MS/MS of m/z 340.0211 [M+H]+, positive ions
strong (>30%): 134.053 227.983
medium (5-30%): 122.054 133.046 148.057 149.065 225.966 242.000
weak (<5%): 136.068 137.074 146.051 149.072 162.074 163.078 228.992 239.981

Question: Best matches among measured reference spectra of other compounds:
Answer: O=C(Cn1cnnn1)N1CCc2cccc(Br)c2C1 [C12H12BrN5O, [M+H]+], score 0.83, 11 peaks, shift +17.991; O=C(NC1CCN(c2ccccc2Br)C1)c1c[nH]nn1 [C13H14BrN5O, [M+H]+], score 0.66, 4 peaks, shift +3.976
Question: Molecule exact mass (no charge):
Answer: 339.0131
Question: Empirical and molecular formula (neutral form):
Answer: C12H11BrFN5O
Question: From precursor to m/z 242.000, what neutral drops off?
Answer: C2H2N4O
Question: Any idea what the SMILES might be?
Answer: O=C(Cn1cnnn1)N1CCc2cc(Br)cc(F)c2C1
Question: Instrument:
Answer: Bruker timsTOF Pro 2
Question: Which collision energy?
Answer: 40 eV
Question: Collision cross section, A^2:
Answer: 267.0
